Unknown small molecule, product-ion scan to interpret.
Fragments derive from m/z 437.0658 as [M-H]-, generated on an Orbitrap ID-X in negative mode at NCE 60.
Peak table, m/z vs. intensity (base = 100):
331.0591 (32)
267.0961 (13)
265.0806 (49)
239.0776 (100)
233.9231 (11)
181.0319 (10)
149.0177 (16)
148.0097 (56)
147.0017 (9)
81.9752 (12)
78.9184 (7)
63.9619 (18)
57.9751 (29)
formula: C19H22N2O4S3
smiles: c1(S(=O)(=O)CCC)nc2ccc(NS(=O)(=O)c3cc(C)c(C)cc3C)cc2s1
name: 2,4,5-TRIMETHYL-N-[2-(PROPANE-1-SULFONYL)-1,3-BENZOTHIAZOL-6-YL]BENZENE-1-SULFONAMIDE
